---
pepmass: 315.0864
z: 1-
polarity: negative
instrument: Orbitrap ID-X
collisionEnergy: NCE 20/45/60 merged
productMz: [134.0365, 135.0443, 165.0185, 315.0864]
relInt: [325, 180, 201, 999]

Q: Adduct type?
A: [M-H]-
Q: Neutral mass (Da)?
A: 316.0947
Q: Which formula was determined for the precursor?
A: C17H15O6-
Q: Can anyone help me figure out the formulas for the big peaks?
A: 165.0185 C8H5O4-; 135.0443 C8H7O2-; 134.0365 C8H6O2-
Q: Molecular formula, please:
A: C17H16O6
Q: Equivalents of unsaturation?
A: 10
Q: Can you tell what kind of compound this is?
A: Flavonoids
Q: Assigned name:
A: Persicogenin
Q: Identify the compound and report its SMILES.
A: COc1cc(O)c2c(c1)OC(c1ccc(OC)c(O)c1)CC2=O
